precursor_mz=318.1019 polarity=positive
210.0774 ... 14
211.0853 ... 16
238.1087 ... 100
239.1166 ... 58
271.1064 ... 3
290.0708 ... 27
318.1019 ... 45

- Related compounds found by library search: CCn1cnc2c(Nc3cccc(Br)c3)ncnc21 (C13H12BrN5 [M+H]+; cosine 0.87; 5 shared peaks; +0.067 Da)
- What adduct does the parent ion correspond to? [M+H]+
- Mass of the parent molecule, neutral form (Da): 317.0946
- Deduce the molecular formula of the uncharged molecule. C14H15N5O2S
- Which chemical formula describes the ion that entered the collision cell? C14H16N5O2S+
- What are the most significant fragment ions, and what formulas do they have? 290.0708 C12H12N5O2S+; 239.1166 C13H13N5+; 238.1087 C13H12N5+; 210.0774 C11H8N5+
- What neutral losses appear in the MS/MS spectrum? C2H4 (ethylene) to 290.0708
- Elucidated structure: n1cnc2c(ncn2CC)c1Nc1ccc(S(C)(=O)=O)cc1
- What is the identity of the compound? 9-ethyl-N-(4-methanesulfonylphenyl)-9H-purin-6-amine
- Instrument: Orbitrap ID-X
- Collision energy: 45% (normalized)
